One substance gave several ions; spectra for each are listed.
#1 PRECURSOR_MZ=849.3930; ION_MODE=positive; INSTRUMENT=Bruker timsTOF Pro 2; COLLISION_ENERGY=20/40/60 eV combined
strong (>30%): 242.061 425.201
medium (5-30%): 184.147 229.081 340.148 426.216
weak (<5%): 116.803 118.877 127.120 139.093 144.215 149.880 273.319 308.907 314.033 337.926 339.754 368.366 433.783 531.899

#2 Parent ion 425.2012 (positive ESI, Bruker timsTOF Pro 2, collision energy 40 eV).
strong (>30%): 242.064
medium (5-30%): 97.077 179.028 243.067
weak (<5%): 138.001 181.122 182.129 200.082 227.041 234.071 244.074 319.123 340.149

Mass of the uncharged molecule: 424.1929 from 849.3930 as [2M+H]+, 424.1939 from 425.2012 as [M+H]+.
Candidate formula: C23H28N4O2S. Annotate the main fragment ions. from the [2M+H]+ precursor, 425.201 C23H29N4O2S+; 340.148 C19H22N3OS+. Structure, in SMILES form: Cc1ccc(Sc2ncccc2C(=O)N2CCN(CC(=O)NC3CC3)CC2)c(C)c1.
